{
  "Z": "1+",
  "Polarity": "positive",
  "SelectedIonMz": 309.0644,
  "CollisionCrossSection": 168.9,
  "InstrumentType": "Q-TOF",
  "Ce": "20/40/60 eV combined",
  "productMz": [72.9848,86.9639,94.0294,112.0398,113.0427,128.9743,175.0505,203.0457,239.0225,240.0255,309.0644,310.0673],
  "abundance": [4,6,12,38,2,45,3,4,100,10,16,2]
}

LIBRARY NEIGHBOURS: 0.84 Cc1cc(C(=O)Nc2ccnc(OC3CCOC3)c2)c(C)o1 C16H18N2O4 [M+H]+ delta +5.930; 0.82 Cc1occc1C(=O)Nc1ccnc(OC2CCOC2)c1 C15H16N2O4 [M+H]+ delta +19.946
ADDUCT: [M+H]+
CANDIDATE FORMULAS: C13H5FN8O (+0.3 ppm), C14H13ClN2O4 (+2.4 ppm), C13H13F4O2P (-5.9 ppm), C9H13FN4O5S (-6.3 ppm), C8H19F2N2O2PS2 (-7.3 ppm); 77 CHNOPSFCl formulas within 10 ppm
FORMULA: C14H13ClN2O4
FRAGMENTS: 239.0225 C10H8ClN2O3+; 128.9743 C5H2ClO2+; 112.0398 C5H6NO2+
GROUPS: amide, pyridine, furan, aryl chloride
SMILES: O=C(Nc1ccnc(OC2CCOC2)c1)c1ccoc1Cl
